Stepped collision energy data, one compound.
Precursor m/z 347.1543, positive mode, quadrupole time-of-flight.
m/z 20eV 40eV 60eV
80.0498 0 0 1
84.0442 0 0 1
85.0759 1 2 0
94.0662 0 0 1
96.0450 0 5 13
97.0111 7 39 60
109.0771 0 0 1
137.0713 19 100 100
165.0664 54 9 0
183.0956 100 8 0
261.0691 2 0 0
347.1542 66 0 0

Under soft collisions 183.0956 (C9H15N2S+) leads; under hard collisions 137.0713 (C7H9N2O+) leads.
adduct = [M+H]+
formula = C17H22N4O2S
smiles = Cc1nc(C)c(CC(=O)N2CCN(Cc3ccsc3)CC2)c(=O)[nH]1
